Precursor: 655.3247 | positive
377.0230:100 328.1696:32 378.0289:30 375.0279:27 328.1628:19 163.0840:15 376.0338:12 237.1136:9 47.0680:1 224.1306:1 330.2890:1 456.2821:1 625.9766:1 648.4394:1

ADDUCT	[2M+H]+
FORMULA	C18H21N3O3
SMILES	CC1CCn2ncc(C(=O)NC(Cc3ccccc3)C(=O)O)c2C1
INSTRUMENT	Bruker timsTOF Pro 2
COLLISION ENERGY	40 eV
CCS	245.0
